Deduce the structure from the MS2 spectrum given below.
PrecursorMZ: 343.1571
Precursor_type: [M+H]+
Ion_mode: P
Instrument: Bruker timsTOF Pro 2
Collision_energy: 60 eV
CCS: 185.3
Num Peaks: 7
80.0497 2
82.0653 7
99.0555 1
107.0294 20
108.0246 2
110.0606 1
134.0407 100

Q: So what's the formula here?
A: C18H19FN4O2
Q: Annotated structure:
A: Cc1cc(NC(=O)C2CCN(Cc3ccc(C#N)cc3F)CC2)no1
